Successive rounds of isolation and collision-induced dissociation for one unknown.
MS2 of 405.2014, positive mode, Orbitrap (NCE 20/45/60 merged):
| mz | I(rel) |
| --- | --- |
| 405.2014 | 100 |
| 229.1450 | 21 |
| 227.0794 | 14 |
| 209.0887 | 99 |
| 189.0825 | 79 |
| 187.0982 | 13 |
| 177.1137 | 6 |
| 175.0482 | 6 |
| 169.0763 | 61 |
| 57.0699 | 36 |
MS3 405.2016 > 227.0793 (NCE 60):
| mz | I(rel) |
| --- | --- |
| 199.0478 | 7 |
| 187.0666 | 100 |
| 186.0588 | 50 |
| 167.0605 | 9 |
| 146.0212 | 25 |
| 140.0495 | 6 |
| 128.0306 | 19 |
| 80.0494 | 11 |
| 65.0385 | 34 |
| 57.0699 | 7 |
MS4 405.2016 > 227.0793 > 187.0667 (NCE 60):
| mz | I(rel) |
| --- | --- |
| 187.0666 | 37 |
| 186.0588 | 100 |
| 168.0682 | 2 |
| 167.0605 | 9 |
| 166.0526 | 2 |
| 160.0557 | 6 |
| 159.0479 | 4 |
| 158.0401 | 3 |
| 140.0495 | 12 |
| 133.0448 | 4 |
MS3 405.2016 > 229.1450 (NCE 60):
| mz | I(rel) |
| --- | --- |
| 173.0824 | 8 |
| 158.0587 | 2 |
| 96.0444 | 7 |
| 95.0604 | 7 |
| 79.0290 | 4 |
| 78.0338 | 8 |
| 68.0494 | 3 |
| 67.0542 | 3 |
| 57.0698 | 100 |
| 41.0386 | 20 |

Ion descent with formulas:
C20H24F3N6+ -(C9H14N4)-> C11H10F3N2+ -(F2H2)-> C11H8FN2+
C20H24F3N6+ -(C7H7F3N2)-> C13H17N4+
Adduct: [M+H]+
Formula: C20H23F3N6
Smiles: c1(C(C)(C)C)ccc2nnc(C3CCN(c4ncccc4C(F)(F)F)CC3)n2n1
